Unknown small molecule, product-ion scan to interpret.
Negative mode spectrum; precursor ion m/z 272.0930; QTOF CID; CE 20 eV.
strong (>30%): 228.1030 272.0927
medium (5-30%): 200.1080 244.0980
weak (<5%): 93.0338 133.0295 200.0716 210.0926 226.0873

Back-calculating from [M-H]-, 272.0930 + 1.0073 yields a neutral mass of 273.1003 Da.
With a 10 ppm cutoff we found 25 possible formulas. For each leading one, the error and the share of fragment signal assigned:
C7H17ClFN5O3 -0.4 ppm, 99%
C15H15NO4 +0.6 ppm, 99%
C13H17F2NOS +1.4 ppm, 20%
C8H15N7O2S -1.9 ppm, 14%
Fragment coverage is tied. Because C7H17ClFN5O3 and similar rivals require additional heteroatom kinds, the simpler C15H15NO4 is chosen (+0.6 ppm; RDBE 9).
Diagnostic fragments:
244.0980 C14H14NO3-, loss of carbon monoxide (CO)
228.1030 C14H14NO2-, loss of carbon dioxide (CO2)
200.1080 C13H14NO-, loss of C2O3
Fragmentation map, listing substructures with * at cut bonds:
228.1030 *C1CCCCN1C(=O)c1coc2ccccc12
Assigned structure O=C(O)C1CCCCN1C(=O)c1coc2ccccc12; molecular formula C15H15NO4.
